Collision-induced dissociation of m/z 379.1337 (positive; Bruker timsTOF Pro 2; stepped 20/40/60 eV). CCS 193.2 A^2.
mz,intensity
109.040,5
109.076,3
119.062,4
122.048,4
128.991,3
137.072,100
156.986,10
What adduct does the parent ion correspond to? [M+H]+
Neutral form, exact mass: 378.1259
Molecular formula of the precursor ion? C18H21ClFN4O2+
Major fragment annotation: 156.986 C7H3ClFO+, 109.076 C6H9N2+
Assign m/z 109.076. C6H9N2+
Name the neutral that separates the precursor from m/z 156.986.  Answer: C11H18N4O
State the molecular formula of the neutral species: C18H20ClFN4O2
Rings/DBs: 10
Moieties: amide; benzene ring; piperazine; pyrazole; aryl fluoride; aryl chloride
Structure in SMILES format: CC(C)c1[nH]ncc1C(=O)N1CCN(C(=O)c2ccc(Cl)cc2F)CC1
